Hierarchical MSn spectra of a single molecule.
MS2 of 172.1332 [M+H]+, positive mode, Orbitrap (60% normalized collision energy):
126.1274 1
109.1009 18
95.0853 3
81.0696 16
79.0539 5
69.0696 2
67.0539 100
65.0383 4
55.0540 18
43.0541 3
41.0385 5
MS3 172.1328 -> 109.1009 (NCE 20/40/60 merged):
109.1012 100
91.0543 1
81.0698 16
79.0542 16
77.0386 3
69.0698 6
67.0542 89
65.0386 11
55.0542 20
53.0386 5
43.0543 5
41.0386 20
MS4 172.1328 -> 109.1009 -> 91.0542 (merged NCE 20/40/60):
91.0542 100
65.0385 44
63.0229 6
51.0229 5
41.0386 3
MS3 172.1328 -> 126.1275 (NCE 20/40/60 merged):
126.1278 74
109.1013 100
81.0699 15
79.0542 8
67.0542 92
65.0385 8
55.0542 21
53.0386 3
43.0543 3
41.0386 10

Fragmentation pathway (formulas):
C9H18NO2+ -(CH5NO2)-> C8H13+ -(CH6)-> C7H7+
C9H18NO2+ -(CH2O2)-> C8H16N+
1. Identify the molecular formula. C9H17NO2
2. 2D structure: CC1CCCC(C(N)C(=O)O)C1
